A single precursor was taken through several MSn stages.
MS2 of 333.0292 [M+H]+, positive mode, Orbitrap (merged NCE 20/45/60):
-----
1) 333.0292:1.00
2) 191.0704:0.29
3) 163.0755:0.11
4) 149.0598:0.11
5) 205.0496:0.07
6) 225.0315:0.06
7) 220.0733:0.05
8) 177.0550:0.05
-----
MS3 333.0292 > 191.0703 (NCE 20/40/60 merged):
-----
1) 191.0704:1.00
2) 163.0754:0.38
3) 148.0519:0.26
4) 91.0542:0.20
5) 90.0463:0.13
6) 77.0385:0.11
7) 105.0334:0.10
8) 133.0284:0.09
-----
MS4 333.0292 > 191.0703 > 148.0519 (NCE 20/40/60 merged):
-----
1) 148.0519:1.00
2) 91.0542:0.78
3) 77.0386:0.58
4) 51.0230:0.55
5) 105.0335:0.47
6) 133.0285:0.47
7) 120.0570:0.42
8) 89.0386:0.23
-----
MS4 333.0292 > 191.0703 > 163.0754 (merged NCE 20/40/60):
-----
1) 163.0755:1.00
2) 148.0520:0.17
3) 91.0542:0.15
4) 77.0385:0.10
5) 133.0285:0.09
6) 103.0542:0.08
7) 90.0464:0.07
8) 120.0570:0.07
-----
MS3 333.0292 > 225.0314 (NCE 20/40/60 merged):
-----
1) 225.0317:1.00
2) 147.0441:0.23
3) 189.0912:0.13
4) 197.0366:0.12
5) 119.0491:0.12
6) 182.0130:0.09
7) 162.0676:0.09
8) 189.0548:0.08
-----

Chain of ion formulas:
C14H15Cl2O5+ -(C3H4Cl2O2)-> C11H11O3+ -(C2H3O)-> C9H8O2+
C14H15Cl2O5+ -(C3H4Cl2O2)-> C11H11O3+ -(CO)-> C10H11O2+
Formula: C14H14Cl2O5
Smiles: COc1cc(OC)c2c(=O)oc(CC(O)C(Cl)Cl)cc2c1
Name: 3-(3,3-dichloro-2-hydroxypropyl)-6,8-dimethoxyisochromen-1-one
